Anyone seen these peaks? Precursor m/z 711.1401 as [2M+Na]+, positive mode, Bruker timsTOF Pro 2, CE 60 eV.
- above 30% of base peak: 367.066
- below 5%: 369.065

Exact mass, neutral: 344.0766. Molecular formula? C16H16N4OS2.
